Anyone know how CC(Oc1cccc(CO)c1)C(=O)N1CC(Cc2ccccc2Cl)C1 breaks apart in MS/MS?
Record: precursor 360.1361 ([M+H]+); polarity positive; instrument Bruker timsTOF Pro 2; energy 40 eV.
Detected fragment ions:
**Large (>30%)** 91.0552 [C7H7+]	107.0499 [C7H7O+]	107.0864 [C8H11+]	121.0655 [C8H9O+]	125.0164 [C7H6Cl+]	135.0814 [C9H11O+]	165.0471 [C10H10Cl+]	180.0584 [C10H11ClN+]	208.0901 [C12H15ClN+]	237.0925
**Medium (5-30%)** 129.0706 [C10H9+]	133.0660 [C9H9O+]
Collision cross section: 187.5
